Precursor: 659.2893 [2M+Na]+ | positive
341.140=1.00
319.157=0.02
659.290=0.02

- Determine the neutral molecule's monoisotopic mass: 318.1492
- Elemental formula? C16H19FN4O2
- MS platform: Bruker timsTOF Pro 2
- CE: 20 eV
- Collision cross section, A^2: 252.8
